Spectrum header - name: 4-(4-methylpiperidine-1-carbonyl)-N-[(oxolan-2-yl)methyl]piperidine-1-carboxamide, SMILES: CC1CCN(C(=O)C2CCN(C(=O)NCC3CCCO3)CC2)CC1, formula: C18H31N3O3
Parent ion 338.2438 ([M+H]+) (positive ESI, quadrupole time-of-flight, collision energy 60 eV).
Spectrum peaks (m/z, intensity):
Major (> 30 %) | 83.086 100.113 126.092 194.155
Moderate (5–30 %) | 67.055 69.070 84.081 94.066 97.065 98.097 112.076 138.128 166.123 237.160
Minor (≤ 5 %) | 96.081 166.159
CCS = 182.7
